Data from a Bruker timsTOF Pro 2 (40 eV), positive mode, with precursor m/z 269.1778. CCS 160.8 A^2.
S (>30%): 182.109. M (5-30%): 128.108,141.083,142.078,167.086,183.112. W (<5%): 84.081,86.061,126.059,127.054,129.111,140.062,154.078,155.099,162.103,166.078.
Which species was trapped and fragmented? [M+H]+
Formula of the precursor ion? C13H22FN4O+
MS2 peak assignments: 182.109 C9H13FN3+, 154.078 C7H9FN3+, 142.078 C6H9FN3+, 128.108 C7H14NO+, 126.059 C6H7FN2+
The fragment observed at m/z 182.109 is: C9H13FN3+
Which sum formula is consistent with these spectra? C13H21FN4O
SMILES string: CCc1ncnc(NC(C)CN2CCOCC2)c1F
Identified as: 6-ethyl-5-fluoro-N-[1-(morpholin-4-yl)propan-2-yl]pyrimidin-4-amine
